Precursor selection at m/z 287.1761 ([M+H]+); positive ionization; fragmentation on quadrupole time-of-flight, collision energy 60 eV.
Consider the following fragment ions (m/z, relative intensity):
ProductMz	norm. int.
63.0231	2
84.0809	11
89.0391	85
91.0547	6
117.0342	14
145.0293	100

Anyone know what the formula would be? C17H22N2O2. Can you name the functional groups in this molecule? amide, secondary amine, benzene ring, piperidine, furan. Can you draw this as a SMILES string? CCCN(C(=O)c1coc2ccccc12)C1CCNCC1.
